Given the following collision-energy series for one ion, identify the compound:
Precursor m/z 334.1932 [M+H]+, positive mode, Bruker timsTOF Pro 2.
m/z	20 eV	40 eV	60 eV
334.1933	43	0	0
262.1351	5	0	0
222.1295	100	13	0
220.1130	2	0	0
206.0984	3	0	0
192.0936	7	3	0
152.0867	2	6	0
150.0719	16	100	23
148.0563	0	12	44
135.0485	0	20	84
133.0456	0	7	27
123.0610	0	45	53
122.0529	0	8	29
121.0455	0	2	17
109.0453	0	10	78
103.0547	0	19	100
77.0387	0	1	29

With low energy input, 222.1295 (C13H17FNO+) is the prominent product ion; with high energy input, 103.0547 (C8H7+) is.
1. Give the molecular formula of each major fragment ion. 222.1295 C13H17FNO+; 150.0719 C9H9FN+; 148.0563 C9H7FN+; 135.0485 C8H6FN+; 133.0456 C9H6F+; 123.0610 C8H8F+; 122.0529 C8H7F+; 121.0455 C8H6F+
2. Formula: C18H24FN3O2
3. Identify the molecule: 2-(3-fluorophenyl)-5,5-dimethyl-4-{[5-(propan-2-yl)-1,2,4-oxadiazol-3-yl]methyl}morpholine
4. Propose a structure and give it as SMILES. CC(C)c1nc(CN2CC(c3cccc(F)c3)OCC2(C)C)no1
